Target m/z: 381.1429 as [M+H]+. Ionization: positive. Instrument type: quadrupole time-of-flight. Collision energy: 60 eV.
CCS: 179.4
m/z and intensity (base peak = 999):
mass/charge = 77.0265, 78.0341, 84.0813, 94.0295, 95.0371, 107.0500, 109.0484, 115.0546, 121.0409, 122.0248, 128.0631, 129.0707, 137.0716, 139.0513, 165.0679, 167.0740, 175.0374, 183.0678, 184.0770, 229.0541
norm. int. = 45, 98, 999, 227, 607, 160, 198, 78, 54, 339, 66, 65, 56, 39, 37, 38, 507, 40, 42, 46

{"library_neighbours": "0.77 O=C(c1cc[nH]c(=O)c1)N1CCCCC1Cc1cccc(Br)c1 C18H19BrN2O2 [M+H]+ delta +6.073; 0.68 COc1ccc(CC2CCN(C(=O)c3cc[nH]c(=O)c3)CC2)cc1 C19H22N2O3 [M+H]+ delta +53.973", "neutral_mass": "380.1348", "formula": "C19H19F3N2O3", "fragments": "175.0374 C8H6F3O+; 95.0371 C5H5NO+; 84.0813 C5H10N+", "smiles": "CC1(Cc2ccc(OC(F)(F)F)cc2)CCCN1C(=O)c1cc[nH]c(=O)c1"}
